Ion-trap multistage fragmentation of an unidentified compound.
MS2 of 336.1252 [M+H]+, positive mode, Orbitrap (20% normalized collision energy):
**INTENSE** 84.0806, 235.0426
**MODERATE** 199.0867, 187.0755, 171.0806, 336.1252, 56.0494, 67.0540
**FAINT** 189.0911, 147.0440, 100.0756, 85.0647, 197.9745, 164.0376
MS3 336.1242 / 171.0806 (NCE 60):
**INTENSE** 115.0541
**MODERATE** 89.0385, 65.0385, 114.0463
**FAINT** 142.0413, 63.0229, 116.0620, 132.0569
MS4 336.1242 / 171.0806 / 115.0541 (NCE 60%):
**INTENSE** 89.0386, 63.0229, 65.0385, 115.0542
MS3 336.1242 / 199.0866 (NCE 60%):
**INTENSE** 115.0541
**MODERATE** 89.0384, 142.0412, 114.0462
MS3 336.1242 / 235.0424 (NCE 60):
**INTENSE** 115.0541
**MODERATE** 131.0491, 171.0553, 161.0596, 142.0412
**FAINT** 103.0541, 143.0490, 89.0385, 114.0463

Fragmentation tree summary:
C17H22NO4S+, minus C5H11NO3S gives C12H11O+, minus C3H4O gives C9H7+
C17H22NO4S+, minus C5H11NO gives C12H11O3S+
1. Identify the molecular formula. C17H21NO4S
2. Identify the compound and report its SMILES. CCOc1ccc2cc(S(=O)(=O)NCC3CCCO3)ccc2c1
3. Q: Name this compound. 6-ethoxy-N-(oxolan-2-ylmethyl)naphthalene-2-sulfonamide
